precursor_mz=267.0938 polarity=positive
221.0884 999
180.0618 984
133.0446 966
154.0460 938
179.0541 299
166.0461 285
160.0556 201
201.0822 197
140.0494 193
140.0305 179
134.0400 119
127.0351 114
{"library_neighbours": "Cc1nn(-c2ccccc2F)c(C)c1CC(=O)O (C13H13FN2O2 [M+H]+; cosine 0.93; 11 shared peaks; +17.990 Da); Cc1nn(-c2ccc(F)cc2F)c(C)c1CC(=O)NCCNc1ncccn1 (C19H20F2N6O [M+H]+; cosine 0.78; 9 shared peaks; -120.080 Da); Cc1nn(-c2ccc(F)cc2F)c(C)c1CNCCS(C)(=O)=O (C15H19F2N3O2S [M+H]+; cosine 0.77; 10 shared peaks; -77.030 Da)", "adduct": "[M+H]+", "candidate_formulas": "C13H12F2N2O2 (-0.6 ppm), C8H18N4O2S2 (-2.2 ppm), C14H16FO2P (-2.5 ppm), C6H12F2N8S (-3.2 ppm); 16 CHNOPSFCl formulas within 5 ppm", "formula": "C13H12F2N2O2", "neutral_losses": "CH2O2 (formic acid (or H2O + CO)) to 221.0884", "smiles": "Cc1nn(-c2ccc(F)cc2F)c(C)c1CC(=O)O", "instrument": "Orbitrap ID-X", "collision_energy": "NCE 60%"}
